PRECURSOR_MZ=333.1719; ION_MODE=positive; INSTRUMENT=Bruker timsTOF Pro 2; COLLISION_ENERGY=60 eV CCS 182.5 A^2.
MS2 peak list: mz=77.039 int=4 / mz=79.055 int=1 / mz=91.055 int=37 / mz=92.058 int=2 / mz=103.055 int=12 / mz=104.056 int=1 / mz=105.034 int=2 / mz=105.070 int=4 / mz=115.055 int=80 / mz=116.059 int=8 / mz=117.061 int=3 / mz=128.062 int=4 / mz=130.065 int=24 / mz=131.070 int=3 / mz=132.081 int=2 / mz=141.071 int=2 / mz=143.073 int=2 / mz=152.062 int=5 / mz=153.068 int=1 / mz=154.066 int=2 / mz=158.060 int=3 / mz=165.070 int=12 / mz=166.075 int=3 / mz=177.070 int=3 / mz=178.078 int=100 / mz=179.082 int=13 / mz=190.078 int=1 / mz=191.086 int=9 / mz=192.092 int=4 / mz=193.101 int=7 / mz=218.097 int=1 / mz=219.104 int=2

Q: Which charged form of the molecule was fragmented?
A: [M+H]+
Q: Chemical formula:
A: C20H20N4O
Q: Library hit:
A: 1-[(1R)-1-phenyl-1,2,3,4-tetrahydroisoquinolin-2-yl]-3-(1H-1,2,3-triazol-1-yl)propan-1-one
Q: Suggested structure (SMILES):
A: O=C(CCn1ccnn1)N1CCc2ccccc2C1c1ccccc1
